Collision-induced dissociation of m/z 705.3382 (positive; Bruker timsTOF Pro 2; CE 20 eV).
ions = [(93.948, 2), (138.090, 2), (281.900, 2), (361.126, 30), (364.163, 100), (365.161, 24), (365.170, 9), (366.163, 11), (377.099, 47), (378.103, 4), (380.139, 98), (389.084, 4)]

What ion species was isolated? [2M+Na]+
What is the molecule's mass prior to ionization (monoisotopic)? 341.1739
Composition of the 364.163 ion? C19H23N3NaO3+
What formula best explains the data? C19H23N3O3
functional_groups: amide, methoxy, tertiary amine, benzene ring, pyridine, pyrrolidine
What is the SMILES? COC1CC(C(N)=O)N(Cc2ccccc2OCc2cccnc2)C1
